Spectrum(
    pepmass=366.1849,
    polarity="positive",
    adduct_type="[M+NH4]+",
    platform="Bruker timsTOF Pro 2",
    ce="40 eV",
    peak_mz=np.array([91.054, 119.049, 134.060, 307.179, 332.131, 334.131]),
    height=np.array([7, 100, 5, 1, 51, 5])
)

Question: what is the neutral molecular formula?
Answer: C18H24N2O3S
Question: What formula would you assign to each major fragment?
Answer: 332.131 C18H22NO3S+; 134.060 C8H8NO+; 119.049 C8H7O+; 91.054 C7H7+
Question: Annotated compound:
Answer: 3-{[(1S,5R,7R)-10,10-dimethyl-3,3-dioxo-3lambda6-thia-4-azatricyclo[5.2.1.0,1,5]decan-4-yl]methyl}benzamide
Question: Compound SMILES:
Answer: c1c(CN2C3CC4CCC3(CS2(=O)=O)C4(C)C)cccc1C(N)=O
